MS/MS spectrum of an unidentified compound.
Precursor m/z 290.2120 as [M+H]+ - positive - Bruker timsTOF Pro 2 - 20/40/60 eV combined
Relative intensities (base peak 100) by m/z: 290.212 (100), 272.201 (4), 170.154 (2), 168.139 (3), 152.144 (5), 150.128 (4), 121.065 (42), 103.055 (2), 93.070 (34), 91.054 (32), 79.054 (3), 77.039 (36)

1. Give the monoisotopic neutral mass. 289.2042
2. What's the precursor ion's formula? C18H28NO2+
3. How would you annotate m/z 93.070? C7H9+
4. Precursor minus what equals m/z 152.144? C8H10O2
5. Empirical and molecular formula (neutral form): C18H27NO2
6. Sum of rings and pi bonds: 6
7. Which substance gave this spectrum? 2-(1-{[4-(hydroxymethyl)phenyl]methyl}pyrrolidin-2-yl)cyclohexan-1-ol
8. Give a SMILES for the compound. OCc1ccc(CN2CCCC2C2CCCCC2O)cc1
